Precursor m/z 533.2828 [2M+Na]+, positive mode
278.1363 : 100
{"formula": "C13H21NO4", "fragments": "278.1363 C13H21NNaO4+", "instrument": "Bruker timsTOF Pro 2", "collision_energy": "60 eV", "ccs": "214.8"}
